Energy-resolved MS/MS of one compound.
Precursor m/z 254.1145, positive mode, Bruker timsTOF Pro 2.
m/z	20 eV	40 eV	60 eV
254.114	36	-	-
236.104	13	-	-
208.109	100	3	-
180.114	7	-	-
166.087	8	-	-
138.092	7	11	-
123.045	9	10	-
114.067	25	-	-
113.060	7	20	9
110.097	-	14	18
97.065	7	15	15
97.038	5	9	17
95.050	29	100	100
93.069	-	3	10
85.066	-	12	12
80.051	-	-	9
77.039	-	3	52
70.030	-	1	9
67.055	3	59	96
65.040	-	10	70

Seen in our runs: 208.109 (C10H14N3O2+) tops the low-energy scan, 95.050 (C6H7O+) tops the high-energy scan.
Adduct: [M+H]+
Fragments: 236.104 C11H14N3O3+, 208.109 C10H14N3O2+, 138.092 C8H12NO+, 123.045 C7H7O2+, 114.067 C4H8N3O+, 113.060 C6H9O2+, 110.097 C7H12N+, 97.065 C6H9O+
Formula: C11H15N3O4
Smiles: CC(NC(=O)C1(C(=O)O)CC1(C)C)c1ncon1
Name: 2,2-dimethyl-1-{[1-(1,2,4-oxadiazol-3-yl)ethyl]carbamoyl}cyclopropane-1-carboxylic acid
